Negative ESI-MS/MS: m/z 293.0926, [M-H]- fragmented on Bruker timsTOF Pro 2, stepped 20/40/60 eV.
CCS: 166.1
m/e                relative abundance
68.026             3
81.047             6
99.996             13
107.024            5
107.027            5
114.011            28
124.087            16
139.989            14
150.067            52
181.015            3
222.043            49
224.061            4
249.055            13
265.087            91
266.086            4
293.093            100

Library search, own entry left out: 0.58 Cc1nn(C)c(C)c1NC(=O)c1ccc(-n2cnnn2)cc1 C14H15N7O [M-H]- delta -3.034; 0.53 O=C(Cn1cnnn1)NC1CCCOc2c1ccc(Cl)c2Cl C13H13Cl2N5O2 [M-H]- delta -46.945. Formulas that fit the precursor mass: C12H15ClN6O (+1.0 ppm), C10H19F4O3P (-3.1 ppm), C13H18N4S2 (+8.8 ppm); 38 CHNOPSFCl formulas within 10 ppm. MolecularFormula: C12H15ClN6O. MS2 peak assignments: 265.087 C12H14ClN4O-; 249.055 C11H10ClN4O-; 150.067 C7H8N3O-; 124.087 C6H10N3-; 114.011 C5H5ClN-; 107.024 C5H3N2O-; 99.996 C4H3ClN-; 81.047 C4H5N2-. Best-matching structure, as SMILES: Cn1cc(Cl)cc1C(=O)NC1CNCC1n1ccnn1.
